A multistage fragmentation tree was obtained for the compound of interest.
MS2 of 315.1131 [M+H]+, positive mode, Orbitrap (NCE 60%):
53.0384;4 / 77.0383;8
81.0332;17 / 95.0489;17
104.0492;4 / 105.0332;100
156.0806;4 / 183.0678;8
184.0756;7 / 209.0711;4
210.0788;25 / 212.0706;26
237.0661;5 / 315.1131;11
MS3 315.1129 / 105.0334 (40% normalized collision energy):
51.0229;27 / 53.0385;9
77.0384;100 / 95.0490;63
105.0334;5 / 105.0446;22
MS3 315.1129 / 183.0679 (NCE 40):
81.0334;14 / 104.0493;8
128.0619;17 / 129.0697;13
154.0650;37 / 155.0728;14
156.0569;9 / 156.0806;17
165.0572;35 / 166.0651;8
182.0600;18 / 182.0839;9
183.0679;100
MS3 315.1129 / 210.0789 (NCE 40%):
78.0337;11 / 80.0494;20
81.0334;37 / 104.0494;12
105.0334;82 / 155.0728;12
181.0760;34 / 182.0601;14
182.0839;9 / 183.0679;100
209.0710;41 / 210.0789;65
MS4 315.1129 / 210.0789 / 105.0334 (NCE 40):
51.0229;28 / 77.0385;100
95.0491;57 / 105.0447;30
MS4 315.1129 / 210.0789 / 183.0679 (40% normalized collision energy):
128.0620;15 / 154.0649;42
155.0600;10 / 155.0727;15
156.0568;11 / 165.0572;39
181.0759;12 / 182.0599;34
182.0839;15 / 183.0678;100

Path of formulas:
C20H15N2O2+, minus C13H10N2O gives C7H5O+
C20H15N2O2+, minus C7H5O gives C13H10N2O+, minus C6H5N2 gives C7H5O+
C20H15N2O2+, minus C7H5O gives C13H10N2O+, minus CHN gives C12H9NO+
Based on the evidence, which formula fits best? C20H14N2O2
Output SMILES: O=C(Nc1ccc2nc(-c3ccccc3)oc2c1)c1ccccc1
Proposed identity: N-(2-phenyl-1,3-benzoxazol-6-yl)benzamide
